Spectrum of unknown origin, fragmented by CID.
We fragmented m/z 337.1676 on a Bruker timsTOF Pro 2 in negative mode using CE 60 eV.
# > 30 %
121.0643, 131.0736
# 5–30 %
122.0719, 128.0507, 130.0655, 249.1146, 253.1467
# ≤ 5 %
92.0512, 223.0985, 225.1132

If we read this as [M-H]-, the neutral should be 337.1676 + 1.0073 = 338.1749 Da.
Note: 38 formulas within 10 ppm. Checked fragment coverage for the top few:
C19H22N4O2 +1.8 ppm, 100%
C17H27N2O3P -3.1 ppm, 100%
C18H27ClN2O2 -3.6 ppm, 100%
C12H19FN10O +6.3 ppm, 100%
C15H18N10 +9.7 ppm, 100%
Spectrum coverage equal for C19H22N4O2 and C15H18N10. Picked C19H22N4O2, +1.8 ppm, RDBE 11.
Peak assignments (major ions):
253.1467 C15H17N4-, loss of C4H4O2
249.1146 C15H13N4-, loss of C4H8O2
131.0736 C9H9N-, loss of C10H12N3O2
130.0655 C9H8N-, loss of C10H13N3O2
128.0507 C9H6N-, loss of C10H15N3O2
122.0719 C6H8N3-, loss of C13H13NO2
121.0643 C8H9O-, loss of C11H12N4O
Bond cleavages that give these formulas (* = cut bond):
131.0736 *c1cccc2c1CCCN2*
130.0655 *c1cccc2c1CCCN2*
128.0507 *c1cccc2c1CCCN2*
Output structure O=C(O)c1cccc2c1CCCN2Cc1nnc(C2CC2)n1C1CC1, formula C19H22N4O2.
